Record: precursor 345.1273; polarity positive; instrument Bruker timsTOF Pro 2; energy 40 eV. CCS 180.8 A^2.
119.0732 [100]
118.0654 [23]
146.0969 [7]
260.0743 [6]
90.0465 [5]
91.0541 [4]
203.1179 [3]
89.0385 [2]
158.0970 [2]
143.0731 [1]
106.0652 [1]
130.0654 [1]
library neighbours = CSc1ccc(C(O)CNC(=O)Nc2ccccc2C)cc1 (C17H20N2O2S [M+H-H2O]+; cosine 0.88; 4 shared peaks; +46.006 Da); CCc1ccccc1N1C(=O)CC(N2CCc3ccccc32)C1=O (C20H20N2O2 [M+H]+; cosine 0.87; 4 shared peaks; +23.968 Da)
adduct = [M+H]+
neutral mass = 344.1195
formula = C18H20N2O3S
fragments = 260.0743 C14H14NO2S+; 203.1179 C12H15N2O+; 119.0732 C8H9N+; 118.0654 C8H8N+; 91.0541 C7H7+; 90.0465 C7H6+
rdbe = 10
smiles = O=C(CNc1cccc(CS(=O)(=O)c2ccccc2)c1)NC1CC1
name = 2-({3-[(benzenesulfonyl)methyl]phenyl}amino)-N-cyclopropylacetamide
